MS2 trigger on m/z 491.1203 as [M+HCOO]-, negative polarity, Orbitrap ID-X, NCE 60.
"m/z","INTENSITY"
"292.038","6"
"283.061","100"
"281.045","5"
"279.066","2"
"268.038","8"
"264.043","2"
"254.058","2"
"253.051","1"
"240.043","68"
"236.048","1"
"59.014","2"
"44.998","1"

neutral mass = 446.1213
formula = C22H22O10
np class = Polyketides / Polycyclic aromatic polyketides
smiles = COc1cc(OC2OC(CO)C(O)C(O)C2O)c2c(c1)C(=O)c1cc(C)cc(O)c1C2=O
name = Rheochrysin
main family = Polygonaceae
